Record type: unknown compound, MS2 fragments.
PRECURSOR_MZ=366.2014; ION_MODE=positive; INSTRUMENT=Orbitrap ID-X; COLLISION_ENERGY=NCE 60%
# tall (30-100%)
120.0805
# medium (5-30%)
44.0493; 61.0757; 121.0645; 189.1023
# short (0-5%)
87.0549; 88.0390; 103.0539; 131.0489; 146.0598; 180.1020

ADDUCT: [M+H]+
FORMULA: C18H27N3O5
SMILES: c1(CC(NC(=O)NCCNC(=O)OC(C)(C)C)C(=O)OC)ccccc1
